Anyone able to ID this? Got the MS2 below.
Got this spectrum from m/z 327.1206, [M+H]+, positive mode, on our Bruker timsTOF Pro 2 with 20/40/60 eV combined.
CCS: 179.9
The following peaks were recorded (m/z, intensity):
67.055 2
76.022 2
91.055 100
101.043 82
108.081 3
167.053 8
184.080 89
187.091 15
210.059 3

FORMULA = C15H22N2O2S2
SMILES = O=C(NCCS(=O)Cc1ccccc1)NC1CCCSC1
